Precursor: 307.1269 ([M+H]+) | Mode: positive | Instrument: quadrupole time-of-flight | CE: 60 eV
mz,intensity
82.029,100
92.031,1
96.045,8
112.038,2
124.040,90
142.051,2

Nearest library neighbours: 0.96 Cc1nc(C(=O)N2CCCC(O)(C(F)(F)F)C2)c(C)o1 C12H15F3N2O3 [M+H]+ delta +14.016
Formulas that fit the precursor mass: C13H17F3N2O3 (+1.6 ppm), C18H23ClS (-4.2 ppm), C8H18ClF3N6O (+4.4 ppm), C15H18N2O5 (-6.4 ppm); 40 CHNOPSFCl formulas within 10 ppm
State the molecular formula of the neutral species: C13H17F3N2O3
Give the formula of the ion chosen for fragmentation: C13H18F3N2O3+
Top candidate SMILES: c1(C(=O)N2CCCCC2C(O)C(F)(F)F)nc(C)oc1C
